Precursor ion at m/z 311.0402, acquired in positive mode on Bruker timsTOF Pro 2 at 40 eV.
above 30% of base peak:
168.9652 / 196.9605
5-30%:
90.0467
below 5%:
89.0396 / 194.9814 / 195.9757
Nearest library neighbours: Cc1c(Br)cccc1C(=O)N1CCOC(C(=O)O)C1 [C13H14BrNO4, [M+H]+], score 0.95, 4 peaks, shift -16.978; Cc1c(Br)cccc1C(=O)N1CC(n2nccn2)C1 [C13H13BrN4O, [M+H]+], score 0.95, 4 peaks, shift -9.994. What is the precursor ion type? [M+H]+. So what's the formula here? C13H15BrN2O2. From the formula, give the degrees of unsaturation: 7. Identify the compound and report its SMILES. c1(Br)cc(C)cc(C(=O)NC2CCC(=O)NC2)c1.
